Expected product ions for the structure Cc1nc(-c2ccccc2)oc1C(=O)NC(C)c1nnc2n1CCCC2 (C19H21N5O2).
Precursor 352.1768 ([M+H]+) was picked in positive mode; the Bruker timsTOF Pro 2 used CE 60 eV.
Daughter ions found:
82.041:9 83.048:5 96.056:5 104.050:19 108.056:14 109.064:9 122.072:3 124.088:43 130.066:100 150.103:28 158.061:13 186.056:2
Collision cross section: 193.5
